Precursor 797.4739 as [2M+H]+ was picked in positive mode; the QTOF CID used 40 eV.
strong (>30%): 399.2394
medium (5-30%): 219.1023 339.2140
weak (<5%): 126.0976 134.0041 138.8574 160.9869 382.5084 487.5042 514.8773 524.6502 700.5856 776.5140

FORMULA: C22H30N4O3
FRAGMENTS: 399.2394 C22H31N4O3+; 219.1023 C13H15O3+
SMILES: c1cc(OC2CCCC2)c(OC)cc1C(=O)N1CCC(c2n[nH]c(CC)n2)CC1
NAME: 1-[4-(cyclopentyloxy)-3-methoxybenzoyl]-4-(5-ethyl-1H-1,2,4-triazol-3-yl)piperidine
